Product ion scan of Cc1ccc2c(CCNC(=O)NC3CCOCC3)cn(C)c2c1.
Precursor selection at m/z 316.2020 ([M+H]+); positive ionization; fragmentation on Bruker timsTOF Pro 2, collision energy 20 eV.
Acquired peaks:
Short: 189.1397 / 316.2025. Medium: 102.0919 / 215.1184. Tall: 172.1126.
Collision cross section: 169.9
